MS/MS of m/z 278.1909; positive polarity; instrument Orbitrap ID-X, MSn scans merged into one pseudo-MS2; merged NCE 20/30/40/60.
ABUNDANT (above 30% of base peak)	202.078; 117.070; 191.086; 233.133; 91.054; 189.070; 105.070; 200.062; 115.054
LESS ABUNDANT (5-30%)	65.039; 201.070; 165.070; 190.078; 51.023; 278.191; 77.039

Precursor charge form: [M+H]+
What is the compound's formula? C20H23N
Structure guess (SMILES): CN(C)CCC=C1c2ccccc2CCc2ccccc21
What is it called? amitriptyline
